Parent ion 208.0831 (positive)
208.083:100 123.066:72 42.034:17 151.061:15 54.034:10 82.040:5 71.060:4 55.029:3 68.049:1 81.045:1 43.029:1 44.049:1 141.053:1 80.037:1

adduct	[M+H]+
candidate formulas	C8H9N5O2 (+1.0 ppm), C8H17NOS2 (+3.2 ppm), C5H10FN5O3 (-4.6 ppm)
formula	C8H9N5O2
groups	pyrimidine
name	3-Methyltoxoflavin
smiles	Cc1nc2c(=O)n(C)c(=O)nc-2n(C)n1
instrument	Orbitrap ID-X
collision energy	stepped or merged NCE 20/45/60
